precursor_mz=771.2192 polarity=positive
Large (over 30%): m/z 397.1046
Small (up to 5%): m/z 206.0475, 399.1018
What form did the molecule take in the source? [2M+Na]+
What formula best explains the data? C18H19ClN4O3
Unsaturation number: 11
Instrument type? Bruker timsTOF Pro 2
CE: 20/40/60 eV combined
Collision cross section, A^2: 274.9
